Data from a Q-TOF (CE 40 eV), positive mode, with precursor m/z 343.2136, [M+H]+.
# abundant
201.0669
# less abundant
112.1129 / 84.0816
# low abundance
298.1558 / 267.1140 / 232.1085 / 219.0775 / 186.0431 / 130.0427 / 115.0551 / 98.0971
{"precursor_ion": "C19H27N4O2+", "formula": "C19H26N4O2", "rdbe": "9", "smiles": "COc1ccccc1-c1cc(C(=O)N(C)CC2(N(C)C)CCC2)[nH]n1"}
